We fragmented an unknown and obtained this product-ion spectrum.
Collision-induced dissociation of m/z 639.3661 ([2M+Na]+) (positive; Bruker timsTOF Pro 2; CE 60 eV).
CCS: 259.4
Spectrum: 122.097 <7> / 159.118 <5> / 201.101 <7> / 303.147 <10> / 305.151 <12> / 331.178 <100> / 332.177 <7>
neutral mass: 308.1889
fragments: 331.178 C20H24N2NaO+, 303.147 C18H20N2NaO+, 201.101 C10H14N2NaO+
formula: C20H24N2O
rdbe: 10
smiles: C1CCC1(NCC(=O)Nc1cccc(C)c1C)c1ccccc1
name: N-(2,3-dimethylphenyl)-2-[(1-phenylcyclobutyl)amino]acetamide
